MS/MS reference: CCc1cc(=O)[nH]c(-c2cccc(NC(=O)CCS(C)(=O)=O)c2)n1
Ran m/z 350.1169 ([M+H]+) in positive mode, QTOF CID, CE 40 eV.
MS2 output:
98.0605 46
119.0608 9
173.0716 14 C10H9N2O+
215.1060 42
216.1139 100 C12H14N3O+
242.0930 15 C13H12N3O2+
252.1141 12 C15H14N3O+
270.1243 75 C15H16N3O2+
Collision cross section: 176.8
